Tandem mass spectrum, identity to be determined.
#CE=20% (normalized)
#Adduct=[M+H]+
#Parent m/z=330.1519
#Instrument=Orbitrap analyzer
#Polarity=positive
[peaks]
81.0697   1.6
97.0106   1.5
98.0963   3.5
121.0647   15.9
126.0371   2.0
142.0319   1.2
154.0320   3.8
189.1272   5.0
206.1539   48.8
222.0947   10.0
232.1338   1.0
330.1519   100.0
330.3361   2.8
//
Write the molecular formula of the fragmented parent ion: C19H24NO2S+
Assign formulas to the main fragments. 222.0947 C12H16NOS+; 206.1539 C13H20NO+; 189.1272 C13H17O+; 154.0320 C7H8NOS+; 121.0647 C8H9O+; 98.0963 C6H12N+
Anyone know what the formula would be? C19H23NO2S
DBE: 9
Any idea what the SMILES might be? COc1ccc(C2CCCCN(C(=O)Cc3ccsc3)C2)cc1
